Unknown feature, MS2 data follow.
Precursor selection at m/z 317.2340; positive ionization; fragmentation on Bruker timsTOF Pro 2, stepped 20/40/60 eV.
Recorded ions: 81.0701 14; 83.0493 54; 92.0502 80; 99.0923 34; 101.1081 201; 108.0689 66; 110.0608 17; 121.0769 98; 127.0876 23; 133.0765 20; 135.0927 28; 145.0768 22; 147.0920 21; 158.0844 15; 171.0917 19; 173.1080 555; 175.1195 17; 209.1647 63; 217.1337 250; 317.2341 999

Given [M+H]+, one obtains M = 317.2340 - 1.0073 = 316.2267 Da.
How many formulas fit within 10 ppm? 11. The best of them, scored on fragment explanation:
C18H28N4O +1.3 ppm, 99%
C15H29FN4O2 -2.3 ppm, 31%
C8H26F2N10O +2.6 ppm, 57%
C11H25FN10 +6.2 ppm, 53%
Fragment-based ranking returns C18H28N4O; error = +1.3 ppm, RDBE = 7.
Major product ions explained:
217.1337 C13H17N2O+, loss of C5H12N2
209.1647 C12H21N2O+, loss of C6H8N2
173.1080 C11H13N2+, loss of C7H16N2O
121.0769 C7H9N2+, loss of C11H20N2O
108.0689 C6H8N2+, loss of C12H21N2O
101.1081 C5H13N2+, loss of C13H16N2O
92.0502 C6H6N+, loss of C12H23N3O
Structural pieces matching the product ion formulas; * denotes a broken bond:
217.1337 *C(=O)CC1CCN(c2cccc(C)n2)CC1
209.1647 *CCC(CC*)CC(=O)N1CCN(C)CC1
173.1080 *C1CCN(c2cccc(C)n2)CC1
108.0689 *N(*)c1cccc(C)n1
Result: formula C18H28N4O, SMILES c1ccc(N2CCC(CC(=O)N3CCN(C)CC3)CC2)nc1C
